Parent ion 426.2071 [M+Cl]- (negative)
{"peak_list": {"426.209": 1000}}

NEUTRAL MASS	391.2372
CANDIDATE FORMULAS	C17H34ClF4N3 (-0.1 ppm), C20H38FNOS2 (-0.5 ppm), C23H29N5O (+1.2 ppm), C15H30F5N5O (+1.7 ppm), C15H33N7O3S (+2.9 ppm); 18 CHNOPSFCl formulas within 5 ppm
FORMULA	C23H29N5O
INSTRUMENT	Orbitrap ID-X
COLLISION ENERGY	NCE 15%
